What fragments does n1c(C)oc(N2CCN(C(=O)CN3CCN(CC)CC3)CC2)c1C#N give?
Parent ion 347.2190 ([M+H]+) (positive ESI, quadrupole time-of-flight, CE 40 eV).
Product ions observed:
mz = 127.123 84.081 70.065 98.084 112.099 347.220
I = 100 46 24 11 7 3
